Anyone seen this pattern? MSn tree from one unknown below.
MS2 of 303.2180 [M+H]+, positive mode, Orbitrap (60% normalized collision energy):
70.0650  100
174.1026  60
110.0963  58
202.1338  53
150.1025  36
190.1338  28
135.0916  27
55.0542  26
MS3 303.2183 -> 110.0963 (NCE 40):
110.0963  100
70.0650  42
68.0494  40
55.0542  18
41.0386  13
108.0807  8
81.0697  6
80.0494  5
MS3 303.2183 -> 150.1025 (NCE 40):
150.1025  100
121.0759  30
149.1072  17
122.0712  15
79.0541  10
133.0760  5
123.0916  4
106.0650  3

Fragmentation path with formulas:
C17H27N4O+ -(C10H15N3O)-> C7H12N+
C17H27N4O+ -(C9H15NO)-> C8H12N3+
FORMULA: C17H26N4O
NAME: N-[1-(oxan-4-yl)pyrrolidin-3-yl]-5,6,7,8-tetrahydroquinazolin-4-amine
SMILES: c1nc2c(c(NC3CCN(C4CCOCC4)C3)n1)CCCC2
